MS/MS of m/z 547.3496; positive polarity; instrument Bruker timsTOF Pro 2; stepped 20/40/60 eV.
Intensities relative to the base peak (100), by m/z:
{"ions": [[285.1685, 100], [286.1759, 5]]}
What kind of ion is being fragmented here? [2M+Na]+. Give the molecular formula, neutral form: C14H22N4O.
